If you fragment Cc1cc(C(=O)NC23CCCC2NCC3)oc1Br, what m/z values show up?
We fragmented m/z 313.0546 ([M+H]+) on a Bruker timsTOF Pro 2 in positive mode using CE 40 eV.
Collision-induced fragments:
81.0709 [15] C6H9+
82.0664 [13] C5H8N+
110.0972 [100] C7H12N+
186.9398 [49] C6H4BrO2+
203.9662 [28] C6H7BrNO2+
313.0554 [11] C13H18BrN2O2+
CCS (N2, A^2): 167.7
